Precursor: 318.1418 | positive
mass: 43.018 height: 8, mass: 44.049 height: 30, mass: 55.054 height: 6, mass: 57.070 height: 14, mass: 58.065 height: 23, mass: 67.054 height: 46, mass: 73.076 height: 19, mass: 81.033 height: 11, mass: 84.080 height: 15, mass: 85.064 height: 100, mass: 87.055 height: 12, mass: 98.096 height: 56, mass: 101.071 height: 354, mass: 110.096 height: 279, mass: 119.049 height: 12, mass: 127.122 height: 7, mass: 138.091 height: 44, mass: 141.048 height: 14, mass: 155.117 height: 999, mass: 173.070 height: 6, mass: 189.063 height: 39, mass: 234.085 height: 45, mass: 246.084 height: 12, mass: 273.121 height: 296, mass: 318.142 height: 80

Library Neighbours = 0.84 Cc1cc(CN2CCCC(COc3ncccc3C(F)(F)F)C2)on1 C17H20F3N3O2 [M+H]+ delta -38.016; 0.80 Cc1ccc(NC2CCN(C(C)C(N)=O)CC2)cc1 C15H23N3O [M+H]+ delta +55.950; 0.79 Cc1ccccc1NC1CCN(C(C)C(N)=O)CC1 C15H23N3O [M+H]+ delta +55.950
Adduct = [M+H]+
Formula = C14H18F3N3O2
Neutral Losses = CH3NO (formamide (or NH3 + CO)) to 273.121
Rdbe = 6
Smiles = FC(F)(F)c1cccnc1OCC1CCCN(CC(N)=O)C1
Instrument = Orbitrap ID-X
Collision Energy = NCE 30
